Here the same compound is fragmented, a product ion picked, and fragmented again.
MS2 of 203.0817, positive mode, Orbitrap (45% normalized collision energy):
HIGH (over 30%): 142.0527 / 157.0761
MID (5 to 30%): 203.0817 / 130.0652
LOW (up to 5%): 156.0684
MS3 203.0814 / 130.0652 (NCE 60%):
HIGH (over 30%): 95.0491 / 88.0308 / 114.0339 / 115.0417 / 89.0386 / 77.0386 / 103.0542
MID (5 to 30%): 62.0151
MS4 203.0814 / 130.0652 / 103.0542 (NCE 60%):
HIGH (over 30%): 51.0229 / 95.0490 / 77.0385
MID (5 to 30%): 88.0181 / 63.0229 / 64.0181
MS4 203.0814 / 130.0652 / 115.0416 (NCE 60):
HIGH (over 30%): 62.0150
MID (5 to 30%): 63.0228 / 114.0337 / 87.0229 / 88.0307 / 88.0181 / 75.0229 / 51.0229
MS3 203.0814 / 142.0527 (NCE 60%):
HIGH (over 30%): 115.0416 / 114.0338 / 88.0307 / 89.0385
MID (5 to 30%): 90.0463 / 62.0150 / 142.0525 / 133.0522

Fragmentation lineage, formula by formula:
C11H11N2O2+, minus C2H5O2 gives C9H6N2+
Q: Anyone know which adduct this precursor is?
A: [M+H]+
Q: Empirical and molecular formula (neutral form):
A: C11H10N2O2
Q: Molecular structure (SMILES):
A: Cn1cc(-c2ccccc2)nc1C(=O)O
